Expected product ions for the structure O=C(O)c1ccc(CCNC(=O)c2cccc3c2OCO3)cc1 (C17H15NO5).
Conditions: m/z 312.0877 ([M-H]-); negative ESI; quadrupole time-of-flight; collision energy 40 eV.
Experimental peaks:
[91.018, 0.47]
[93.034, 1.00]
[105.021, 0.09]
[109.028, 0.12]
[118.029, 0.82]
[120.021, 0.08]
[120.045, 0.29]
[121.028, 0.38]
[122.037, 0.11]
[132.045, 0.20]
[133.017, 0.34]
[136.040, 0.42]
[148.039, 0.16]
[164.035, 0.11]
[238.087, 0.17]
[239.094, 0.13]
CCS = 184.3
